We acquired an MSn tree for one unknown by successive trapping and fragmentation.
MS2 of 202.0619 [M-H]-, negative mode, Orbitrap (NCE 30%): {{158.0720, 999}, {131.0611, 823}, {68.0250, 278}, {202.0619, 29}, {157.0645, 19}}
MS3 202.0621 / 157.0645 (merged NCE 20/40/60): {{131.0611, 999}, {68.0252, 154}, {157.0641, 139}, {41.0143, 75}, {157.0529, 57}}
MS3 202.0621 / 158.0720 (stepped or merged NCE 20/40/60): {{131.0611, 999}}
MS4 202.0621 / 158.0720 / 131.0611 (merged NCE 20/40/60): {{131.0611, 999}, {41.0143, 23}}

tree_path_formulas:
C10H8N3O2-, minus CHO2 gives C9H7N3-
C10H8N3O2-, minus CO2 gives C9H8N3-, minus CHN gives C8H7N2-
{"formula": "C10H9N3O2", "smiles": "c1cc(C(=O)O)cc(C)c1-n1cncn1"}
